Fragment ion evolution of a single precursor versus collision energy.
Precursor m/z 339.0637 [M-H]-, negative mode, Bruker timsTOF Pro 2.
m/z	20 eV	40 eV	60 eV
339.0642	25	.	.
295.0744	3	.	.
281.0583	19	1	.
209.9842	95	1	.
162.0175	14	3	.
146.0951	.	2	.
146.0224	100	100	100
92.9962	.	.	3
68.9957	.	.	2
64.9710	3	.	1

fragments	281.0583 C10H12F3N2O2S-, 209.9842 C6H3F3NO2S-, 146.0224 C6H3F3N-
formula	C12H15F3N2O4S
smiles	O=S(=O)(c1cccnc1C(F)(F)F)N(CC(=O)O)C(C)CC
name	2-[N-(butan-2-yl)-2-(trifluoromethyl)pyridine-3-sulfonamido]acetic acid
